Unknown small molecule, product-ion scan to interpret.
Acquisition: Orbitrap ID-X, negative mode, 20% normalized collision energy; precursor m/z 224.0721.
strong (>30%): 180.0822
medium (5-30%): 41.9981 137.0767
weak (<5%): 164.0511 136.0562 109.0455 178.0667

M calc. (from [M-H]-): 224.0721 + 1.0073 = 225.0794 Da
How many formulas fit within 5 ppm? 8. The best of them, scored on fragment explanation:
C5H13FN5O2P +1.3 ppm, 9%
C11H12FNO3 -3.3 ppm, 100%
C6H15N3O4S +4.7 ppm, 6%
The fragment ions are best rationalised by C11H12FNO3 (delta -3.3 ppm, RDBE 6).
Main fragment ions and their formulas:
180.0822 C10H11FNO-, loss of carbon dioxide (CO2)
41.9981 CNO-, loss of C10H11FO2; cyanate
Fragment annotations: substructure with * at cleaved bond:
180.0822 *C(NC(C)=O)c1ccc(F)c(C)c1
Spectrum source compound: CC(=O)NC(C(=O)O)c1ccc(F)c(C)c1, C11H12FNO3.
